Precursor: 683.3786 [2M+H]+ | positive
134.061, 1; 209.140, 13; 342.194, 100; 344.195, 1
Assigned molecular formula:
C18H23N5O2
Best-matching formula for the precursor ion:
C36H47N10O4+
Predicted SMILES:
COC1CC(c2nc(C3CC3)n[nH]2)N(C(=O)Cc2ccc(C)nc2)C1
Which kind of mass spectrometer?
Bruker timsTOF Pro 2
Which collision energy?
40 eV
Collision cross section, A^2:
258.3
